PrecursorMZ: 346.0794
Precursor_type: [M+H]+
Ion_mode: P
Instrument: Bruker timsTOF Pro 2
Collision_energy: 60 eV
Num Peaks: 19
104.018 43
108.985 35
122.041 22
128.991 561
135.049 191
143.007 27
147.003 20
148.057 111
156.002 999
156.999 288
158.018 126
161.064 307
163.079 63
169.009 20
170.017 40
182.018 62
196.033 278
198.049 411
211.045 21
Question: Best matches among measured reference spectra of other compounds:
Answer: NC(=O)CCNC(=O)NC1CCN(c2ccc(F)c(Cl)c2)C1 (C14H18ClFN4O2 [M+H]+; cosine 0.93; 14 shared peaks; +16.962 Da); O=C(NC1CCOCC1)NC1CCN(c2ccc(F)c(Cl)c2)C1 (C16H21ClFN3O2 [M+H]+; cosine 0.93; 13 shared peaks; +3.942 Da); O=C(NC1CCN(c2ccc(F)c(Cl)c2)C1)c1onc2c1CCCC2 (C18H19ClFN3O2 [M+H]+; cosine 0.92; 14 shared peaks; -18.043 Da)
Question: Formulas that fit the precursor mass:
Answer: C14H17ClFN3O2S (+2.1 ppm), C9H18Cl2FN7S (+4.6 ppm), C15H9F6N3 (+6.0 ppm), C11H21ClNO7P (-6.6 ppm); 93 CHNOPSFCl formulas within 10 ppm
Question: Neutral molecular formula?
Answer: C14H17ClFN3O2S
Question: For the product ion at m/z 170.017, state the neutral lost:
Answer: C6H12N2O2S
Question: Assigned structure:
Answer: N1(c2ccc(F)c(Cl)c2)CCC(NC(=O)CSCC(N)=O)C1
Question: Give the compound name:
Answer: 2-[({[1-(3-chloro-4-fluorophenyl)pyrrolidin-3-yl]carbamoyl}methyl)sulfanyl]acetamide
